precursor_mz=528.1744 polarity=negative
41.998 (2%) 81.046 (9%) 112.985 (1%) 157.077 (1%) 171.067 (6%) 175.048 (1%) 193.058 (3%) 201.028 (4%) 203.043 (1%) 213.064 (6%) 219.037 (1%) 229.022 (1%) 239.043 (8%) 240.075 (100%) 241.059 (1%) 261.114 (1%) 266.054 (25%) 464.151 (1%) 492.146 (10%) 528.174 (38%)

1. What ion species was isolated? [M-H]-
2. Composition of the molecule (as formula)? C28H22F3N7O
3. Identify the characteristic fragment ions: 41.998 = cyanate
4. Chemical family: Benzene and substituted derivatives / Anilides
5. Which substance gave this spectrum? Nilotinib
6. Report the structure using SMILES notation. Cc1cn(-c2cc(NC(=O)c3ccc(C)c(Nc4nccc(-c5cccnc5)n4)c3)cc(C(F)(F)F)c2)cn1
7. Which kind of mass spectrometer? Orbitrap ID-X, MSn scans merged into one pseudo-MS2
8. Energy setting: NCE 20/40/60 merged
